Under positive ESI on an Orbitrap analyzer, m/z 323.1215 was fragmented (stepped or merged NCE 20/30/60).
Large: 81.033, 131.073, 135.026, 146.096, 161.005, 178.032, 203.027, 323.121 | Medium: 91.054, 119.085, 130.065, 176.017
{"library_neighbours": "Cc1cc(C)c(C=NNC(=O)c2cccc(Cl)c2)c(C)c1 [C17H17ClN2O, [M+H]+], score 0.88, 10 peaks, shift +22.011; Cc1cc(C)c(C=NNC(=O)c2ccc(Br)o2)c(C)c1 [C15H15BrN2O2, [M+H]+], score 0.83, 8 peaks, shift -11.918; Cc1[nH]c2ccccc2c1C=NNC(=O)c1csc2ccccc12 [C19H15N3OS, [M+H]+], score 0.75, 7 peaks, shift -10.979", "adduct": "[M+H]+", "candidate_formulas": "C19H18N2OS (+0.7 ppm), C14H21F2O4P (-1.0 ppm), C15H21ClF2O3 (-1.6 ppm), C7H21F2N6O2PS (-3.1 ppm); 32 CHNOPSFCl formulas within 5 ppm", "formula": "C19H18N2OS", "smiles": "Cc1cc(C)c(C=NNC(=O)c2csc3ccccc23)c(C)c1"}
